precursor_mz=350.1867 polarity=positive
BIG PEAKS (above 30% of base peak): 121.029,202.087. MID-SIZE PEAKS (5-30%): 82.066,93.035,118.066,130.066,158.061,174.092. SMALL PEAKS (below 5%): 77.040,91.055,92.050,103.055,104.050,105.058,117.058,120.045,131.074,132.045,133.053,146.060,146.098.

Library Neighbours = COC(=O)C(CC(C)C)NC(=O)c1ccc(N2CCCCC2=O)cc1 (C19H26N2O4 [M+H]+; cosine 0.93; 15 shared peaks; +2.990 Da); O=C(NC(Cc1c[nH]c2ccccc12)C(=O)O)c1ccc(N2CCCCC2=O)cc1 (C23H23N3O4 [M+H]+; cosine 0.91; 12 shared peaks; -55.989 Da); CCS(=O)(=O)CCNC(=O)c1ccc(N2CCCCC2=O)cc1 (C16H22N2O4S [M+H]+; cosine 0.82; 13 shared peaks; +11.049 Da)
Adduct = [M+H]+
Formula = C21H23N3O2
Fragments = 202.087 C12H12NO2+, 174.092 C11H12NO+, 82.066 C5H8N+
Smiles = O=C1CCCCN1c1ccc(C(=O)N(Cc2ccccn2)C2CC2)cc1
Instrument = Bruker timsTOF Pro 2
Collision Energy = 60 eV
Ccs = 190.6
